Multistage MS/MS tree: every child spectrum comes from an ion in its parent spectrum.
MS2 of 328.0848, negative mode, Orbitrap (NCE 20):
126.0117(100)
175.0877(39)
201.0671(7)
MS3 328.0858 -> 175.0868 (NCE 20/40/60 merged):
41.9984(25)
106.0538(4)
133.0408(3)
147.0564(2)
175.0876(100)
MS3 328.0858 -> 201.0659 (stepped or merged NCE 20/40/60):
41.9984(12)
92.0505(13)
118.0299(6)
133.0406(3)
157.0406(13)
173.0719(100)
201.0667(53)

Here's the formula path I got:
C17H15ClN3O2- -(C7H4ClNO)-> C10H11N2O-
C17H15ClN3O2- -(C6H6ClN)-> C11H9N2O2-
Question: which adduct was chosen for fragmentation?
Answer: [M-H]-
Question: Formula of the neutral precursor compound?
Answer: C17H16ClN3O2
Question: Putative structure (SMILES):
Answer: O=C(Nc1ccc(Cl)cc1)Nc1ccc(N2CCCC2=O)cc1
